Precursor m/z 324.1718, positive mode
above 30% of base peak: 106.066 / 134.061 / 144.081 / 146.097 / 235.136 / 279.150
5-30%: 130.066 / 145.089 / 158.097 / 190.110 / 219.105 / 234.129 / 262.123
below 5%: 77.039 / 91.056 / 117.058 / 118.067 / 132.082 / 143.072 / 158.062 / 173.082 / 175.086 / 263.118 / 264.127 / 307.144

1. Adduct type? [M+H]+
2. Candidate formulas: C17H26NO3P (-1.6 ppm), C9H22FN9OS (-2.1 ppm), C19H21N3O2 (+3.5 ppm), C14H22ClN7 (+6.2 ppm); 27 CHNOPSFCl formulas within 10 ppm
3. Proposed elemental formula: C19H21N3O2
4. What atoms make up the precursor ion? C19H22N3O2+
5. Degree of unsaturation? 11
6. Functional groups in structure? amide, aniline nitrogen, benzene ring
7. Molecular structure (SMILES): CC1CC(C(N)=O)c2ccccc2N1Cc1ccc(C(N)=O)cc1
8. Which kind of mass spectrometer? Bruker timsTOF Pro 2
9. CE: 40 eV
10. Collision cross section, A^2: 178.0
